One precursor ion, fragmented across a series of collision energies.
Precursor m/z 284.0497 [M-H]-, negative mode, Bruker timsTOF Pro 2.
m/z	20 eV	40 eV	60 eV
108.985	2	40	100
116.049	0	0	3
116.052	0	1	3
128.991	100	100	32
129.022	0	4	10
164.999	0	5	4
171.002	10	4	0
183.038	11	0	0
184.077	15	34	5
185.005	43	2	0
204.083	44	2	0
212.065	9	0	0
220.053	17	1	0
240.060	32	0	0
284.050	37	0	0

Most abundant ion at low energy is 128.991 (C6H3ClF-); at high energy it is 108.985 (C6H2Cl-).
Assign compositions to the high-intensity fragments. 240.060 C12H12ClFNO-; 220.053 C12H11ClNO-; 204.083 C12H11FNO-; 184.077 C12H10NO-; 171.002 C8H5ClFO-; 128.991 C6H3ClF-; 108.985 C6H2Cl-. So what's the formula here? C13H13ClFNO3. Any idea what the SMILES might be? O=C(O)CN(CC1CC1)C(=O)c1ccc(Cl)c(F)c1. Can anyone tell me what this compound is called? 2-[1-(4-chloro-3-fluorophenyl)-N-(cyclopropylmethyl)formamido]acetic acid.
